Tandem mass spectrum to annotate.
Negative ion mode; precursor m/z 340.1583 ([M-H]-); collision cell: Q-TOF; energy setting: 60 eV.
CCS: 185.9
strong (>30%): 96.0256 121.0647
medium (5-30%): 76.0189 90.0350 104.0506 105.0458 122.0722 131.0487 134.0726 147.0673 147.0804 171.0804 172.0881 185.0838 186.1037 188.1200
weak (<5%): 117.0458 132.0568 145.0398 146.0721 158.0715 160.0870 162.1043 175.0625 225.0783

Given [M-H]-, one obtains M = 340.1583 + 1.0073 = 341.1656 Da.
37 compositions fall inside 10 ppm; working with C18H20FN5O (+1.1 ppm; RDBE 11).
Fragment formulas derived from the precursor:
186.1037 C11H12N3-, loss of C7H7FN2O
172.0881 C10H10N3-, loss of C8H9FN2O
147.0673 C7H7N4-, loss of C11H12FNO
134.0726 C7H8N3-, loss of C11H11FN2O
122.0722 C6H8N3-, loss of C12H11FN2O
121.0647 C8H9O-, loss of C10H10FN5
105.0458 C6H5N2-, loss of C12H14FN3O
96.0256 C5H3FN-, loss of C13H16N4O
76.0189 C5H2N-, loss of C13H17FN4O
Identity: 4-[(3R,4R)-3-cyclopropyl-4-(3-cyclopropyl-1H-1,2,4-triazol-5-yl)pyrrolidine-1-carbonyl]-3-fluoropyridine, C18H20FN5O, structure O=C(c1ccncc1F)N1CC(c2nc(C3CC3)n[nH]2)C(C2CC2)C1.
Configuration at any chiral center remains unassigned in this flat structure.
